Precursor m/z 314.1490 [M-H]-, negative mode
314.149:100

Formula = C15H20F3N3O
Instrument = Orbitrap ID-X
Collision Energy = 20% (normalized)
